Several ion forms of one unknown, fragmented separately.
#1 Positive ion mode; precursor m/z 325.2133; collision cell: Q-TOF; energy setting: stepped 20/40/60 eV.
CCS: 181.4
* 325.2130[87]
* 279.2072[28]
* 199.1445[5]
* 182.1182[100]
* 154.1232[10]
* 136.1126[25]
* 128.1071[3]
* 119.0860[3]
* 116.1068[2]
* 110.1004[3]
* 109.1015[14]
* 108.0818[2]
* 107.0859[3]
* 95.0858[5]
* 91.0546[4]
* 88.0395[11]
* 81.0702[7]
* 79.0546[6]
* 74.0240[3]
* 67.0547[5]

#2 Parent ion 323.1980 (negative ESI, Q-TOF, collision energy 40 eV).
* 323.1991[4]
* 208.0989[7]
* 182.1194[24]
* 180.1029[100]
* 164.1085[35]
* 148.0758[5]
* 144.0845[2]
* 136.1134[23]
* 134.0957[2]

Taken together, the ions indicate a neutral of 324.2060 from 325.2133 as [M+H]+, 324.2053 from 323.1980 as [M-H]-.
formula: C17H28N2O4
fragments: from the [M-H]- precursor, 208.0989 C11H14NO3-; 182.1194 C10H16NO2-; 180.1029 C10H14NO2-; 164.1085 C10H14NO-; 136.1134 C9H14N-
smiles: CC1CN(C(=O)CN2C(C(=O)O)CC3CCCCC32)CC(C)O1
name: 1-[2-(2,6-dimethylmorpholin-4-yl)-2-oxoethyl]-octahydro-1H-indole-2-carboxylic acid
